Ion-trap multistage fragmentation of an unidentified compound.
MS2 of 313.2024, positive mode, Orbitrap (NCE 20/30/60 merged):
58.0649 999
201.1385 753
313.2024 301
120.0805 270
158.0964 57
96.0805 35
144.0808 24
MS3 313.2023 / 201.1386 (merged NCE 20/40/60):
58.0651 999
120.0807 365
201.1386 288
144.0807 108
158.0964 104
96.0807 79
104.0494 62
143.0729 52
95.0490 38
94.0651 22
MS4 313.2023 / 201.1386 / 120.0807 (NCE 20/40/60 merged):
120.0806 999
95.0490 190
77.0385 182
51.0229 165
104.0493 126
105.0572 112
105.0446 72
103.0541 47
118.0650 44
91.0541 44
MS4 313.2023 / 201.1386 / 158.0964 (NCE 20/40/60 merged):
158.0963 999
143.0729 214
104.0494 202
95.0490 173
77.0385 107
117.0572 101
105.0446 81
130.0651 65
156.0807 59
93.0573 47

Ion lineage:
C18H25N4O+, minus C5H8N2O gives C13H17N2+, minus C5H7N gives C8H10N+
C18H25N4O+, minus C5H8N2O gives C13H17N2+, minus C2H5N gives C11H12N+
Which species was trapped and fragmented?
[M+H]+
From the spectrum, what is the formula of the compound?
C18H24N4O
SMILES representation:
CC(C)c1noc(CN2CC3CN(c4ccccc4)CC3C2)n1
